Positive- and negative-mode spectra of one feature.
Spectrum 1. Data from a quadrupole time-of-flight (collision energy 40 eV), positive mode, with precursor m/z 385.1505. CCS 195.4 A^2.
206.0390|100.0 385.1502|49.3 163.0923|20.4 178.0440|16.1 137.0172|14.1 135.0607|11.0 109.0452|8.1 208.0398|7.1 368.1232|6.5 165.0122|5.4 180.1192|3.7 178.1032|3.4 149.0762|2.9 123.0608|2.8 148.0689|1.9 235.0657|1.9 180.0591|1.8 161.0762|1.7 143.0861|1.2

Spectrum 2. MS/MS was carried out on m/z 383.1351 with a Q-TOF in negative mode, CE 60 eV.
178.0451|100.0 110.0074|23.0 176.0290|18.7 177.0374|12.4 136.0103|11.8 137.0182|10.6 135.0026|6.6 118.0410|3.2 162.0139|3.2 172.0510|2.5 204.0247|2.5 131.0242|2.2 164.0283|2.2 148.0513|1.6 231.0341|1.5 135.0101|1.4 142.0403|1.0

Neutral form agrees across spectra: 384.1432 from 385.1505 as [M+H]+; 384.1424 from 383.1351 as [M-H]-.
What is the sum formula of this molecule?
C20H21FN4OS
Fragment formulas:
from the [M+H]+ precursor, 208.0398 C8H8N4OS+, 206.0390 C9H8N3OS+, 163.0923 C11H12F+, 135.0607 C9H8F+, 109.0452 C7H6F+
Enter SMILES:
Cc1nc(N)c2c(C)c(C(=O)N3CCC(C)(c4cccc(F)c4)C3)sc2n1
